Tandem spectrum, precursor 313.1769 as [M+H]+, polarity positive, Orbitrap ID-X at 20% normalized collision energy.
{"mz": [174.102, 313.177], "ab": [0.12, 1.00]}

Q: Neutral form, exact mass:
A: 312.1699
Q: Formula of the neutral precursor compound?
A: C16H20N6O
Q: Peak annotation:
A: 174.102 C10H12N3+
Q: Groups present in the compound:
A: amide; pyrazole
Q: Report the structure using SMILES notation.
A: CN(C(=O)c1ccnn1C)C1CN(c2cc3c(nn2)CCC3)C1
Q: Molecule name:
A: N-(1-{5H,6H,7H-cyclopenta[c]pyridazin-3-yl}azetidin-3-yl)-N,1-dimethyl-1H-pyrazole-5-carboxamide
